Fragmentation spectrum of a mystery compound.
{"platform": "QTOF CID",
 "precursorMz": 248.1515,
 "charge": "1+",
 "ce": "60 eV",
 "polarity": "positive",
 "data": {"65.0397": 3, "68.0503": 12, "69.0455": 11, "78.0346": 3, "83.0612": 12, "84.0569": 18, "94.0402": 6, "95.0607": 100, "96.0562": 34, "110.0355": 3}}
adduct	[M+H]+
formula	C12H17N5O
smiles	Cc1cnn(CC(=O)Nc2ccnn2C(C)C)c1
